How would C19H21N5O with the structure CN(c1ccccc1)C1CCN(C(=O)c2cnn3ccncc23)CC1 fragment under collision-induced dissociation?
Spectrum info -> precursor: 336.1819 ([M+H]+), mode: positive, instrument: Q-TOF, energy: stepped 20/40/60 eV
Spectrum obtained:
DOMINANT, over 30%: m/z 146.0355 [C7H4N3O+]
INTERMEDIATE, 5 to 30%: m/z 336.1823 [C19H22N5O+]; 229.1089 [C12H13N4O+]; 118.0402 [C6H4N3+]
MINOR, up to 5%: m/z 91.0295
Collision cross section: 177.8
